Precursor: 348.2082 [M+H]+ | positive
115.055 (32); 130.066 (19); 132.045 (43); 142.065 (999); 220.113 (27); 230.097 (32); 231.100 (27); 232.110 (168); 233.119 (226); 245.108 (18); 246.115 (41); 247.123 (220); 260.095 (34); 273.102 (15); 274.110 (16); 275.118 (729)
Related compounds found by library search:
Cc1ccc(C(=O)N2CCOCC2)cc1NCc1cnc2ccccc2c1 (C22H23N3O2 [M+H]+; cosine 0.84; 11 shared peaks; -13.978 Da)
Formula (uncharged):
C22H25N3O
Write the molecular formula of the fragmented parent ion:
C22H26N3O+
For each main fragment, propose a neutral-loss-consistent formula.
275.118 C18H15N2O+; 247.123 C17H15N2+; 246.115 C17H14N2+; 142.065 C10H8N+; 132.045 C8H6NO+
SMILES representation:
Cc1ccc(NCc2cnc3ccccc3c2)cc1C(=O)N(C)C(C)C
Instrument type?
Bruker timsTOF Pro 2
Collision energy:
40 eV
Collision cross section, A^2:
181.3
